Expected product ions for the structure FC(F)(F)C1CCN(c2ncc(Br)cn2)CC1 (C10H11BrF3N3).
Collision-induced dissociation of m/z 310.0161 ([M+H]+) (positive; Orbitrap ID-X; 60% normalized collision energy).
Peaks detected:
- +++ [> 30 %]: 310.0159 [C10H12BrF3N3+], 308.0001, 270.0033 [C10H10BrFN3+], 185.9656 [C5H5BrN3+], 173.9655 [C4H5BrN3+], 97.0442 [C6H6F+]
- ++ [5–30 %]: 249.9971 [C10H9BrN3+]
